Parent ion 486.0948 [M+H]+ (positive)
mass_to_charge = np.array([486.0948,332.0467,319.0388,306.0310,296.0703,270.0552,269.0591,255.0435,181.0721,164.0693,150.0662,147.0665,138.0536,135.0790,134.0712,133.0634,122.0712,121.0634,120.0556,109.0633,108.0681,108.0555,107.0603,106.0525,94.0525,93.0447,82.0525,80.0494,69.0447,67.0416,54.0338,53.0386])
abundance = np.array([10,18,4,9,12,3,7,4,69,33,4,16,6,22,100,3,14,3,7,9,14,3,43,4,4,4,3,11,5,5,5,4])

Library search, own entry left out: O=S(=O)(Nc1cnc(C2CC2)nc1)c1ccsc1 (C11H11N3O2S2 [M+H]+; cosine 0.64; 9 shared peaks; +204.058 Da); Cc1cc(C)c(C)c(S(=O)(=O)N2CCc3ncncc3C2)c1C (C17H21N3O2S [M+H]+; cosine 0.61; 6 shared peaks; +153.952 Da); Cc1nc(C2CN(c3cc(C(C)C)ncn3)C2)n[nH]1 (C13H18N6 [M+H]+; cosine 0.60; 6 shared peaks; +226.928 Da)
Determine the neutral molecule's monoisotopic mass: 485.0882
Possible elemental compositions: C19H16F4N5O4P (-0.2 ppm), C20H17Cl2N9O2 (-1.4 ppm), C13H21ClF4N5O6P (+4.4 ppm), C10H23Cl2F5N7O3P (-4.5 ppm), C28H20ClNO3S (+4.7 ppm); 207 CHNOPSFCl formulas within 5 ppm
Molecular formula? C20H17Cl2N9O2
Molecule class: Diazines / Pyrimidines and pyrimidine derivatives
In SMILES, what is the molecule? Nc1nc(NCCNc2ncc(-n3ccnc3)c(-c3ccc(Cl)cc3Cl)n2)ccc1[N+](=O)[O-]
MS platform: Orbitrap ID-X, MSn scans merged into one pseudo-MS2
CE: NCE 20/40/45/60 merged
